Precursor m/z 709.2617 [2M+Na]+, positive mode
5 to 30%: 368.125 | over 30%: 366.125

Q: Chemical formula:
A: C18H21N3O2S
Q: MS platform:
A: Bruker timsTOF Pro 2
Q: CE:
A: 40 eV
Q: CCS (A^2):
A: 258.2
